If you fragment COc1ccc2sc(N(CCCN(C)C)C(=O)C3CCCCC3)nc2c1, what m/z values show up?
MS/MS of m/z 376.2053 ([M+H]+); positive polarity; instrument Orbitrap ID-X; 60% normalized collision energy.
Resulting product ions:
+++ over 30%: 55.054 [C4H7+]; 83.085 [C6H11+]; 221.074 [C11H13N2OS+] | ++ 5 to 30%: 58.065 [C3H8N+]; 86.096 [C5H12N+]; 193.043 [C9H9N2OS+]; 206.051 [C10H10N2OS+]; 246.095
